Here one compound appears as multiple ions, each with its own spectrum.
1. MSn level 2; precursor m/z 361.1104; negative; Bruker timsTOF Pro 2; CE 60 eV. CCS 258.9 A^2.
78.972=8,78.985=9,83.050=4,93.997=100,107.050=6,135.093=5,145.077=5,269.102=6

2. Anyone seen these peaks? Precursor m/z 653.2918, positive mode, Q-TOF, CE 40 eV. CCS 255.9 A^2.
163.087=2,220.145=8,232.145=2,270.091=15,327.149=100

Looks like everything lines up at 326.1410 from 361.1104 as [M+Cl]-; 326.1423 from 653.2918 as [2M+H]+ neutral.
Formula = C14H22N4O3S
Fragments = from the [M+Cl]- precursor, 145.077 C9H9N2-; 135.093 C8H11N2-; 107.050 C7H7O-; 93.997 CH4NO2S-; 78.985 CH3O2S-
Smiles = Cn1ccnc1C1C(CNS(C)(=O)=O)CCC(=O)N1C1CC1
Name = N-{[(2S,3R)-1-cyclopropyl-2-(1-methyl-1H-imidazol-2-yl)-6-oxopiperidin-3-yl]methyl}methanesulfonamide
